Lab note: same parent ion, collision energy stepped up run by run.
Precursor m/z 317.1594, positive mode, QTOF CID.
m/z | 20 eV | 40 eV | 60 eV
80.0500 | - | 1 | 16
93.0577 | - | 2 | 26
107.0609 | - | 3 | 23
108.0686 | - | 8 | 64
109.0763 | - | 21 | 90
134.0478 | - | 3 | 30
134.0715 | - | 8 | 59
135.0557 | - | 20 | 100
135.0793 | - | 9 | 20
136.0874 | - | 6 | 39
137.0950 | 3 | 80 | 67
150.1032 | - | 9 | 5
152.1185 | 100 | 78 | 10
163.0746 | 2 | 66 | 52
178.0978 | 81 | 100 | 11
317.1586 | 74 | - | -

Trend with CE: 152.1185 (C8H14N3+) dominant early, 135.0557 (C7H7N2O+) dominant late.
ADDUCT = [M+H]+
FRAGMENTS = 178.0978 C9H12N3O+; 152.1185 C8H14N3+; 136.0874 C7H10N3+; 135.0557 C7H7N2O+; 134.0715 C7H8N3+; 134.0478 C7H6N2O+; 109.0763 C6H9N2+; 108.0686 C6H8N2+
FORMULA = C14H19F3N4O
SMILES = C1C(CNC(=O)Nc2ccc(C)nc2N(C)C)C1C(F)(F)F
NAME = rac-1-[2-(dimethylamino)-6-methylpyridin-3-yl]-3-{[(1R,2R)-2-(trifluoromethyl)cyclopropyl]methyl}urea
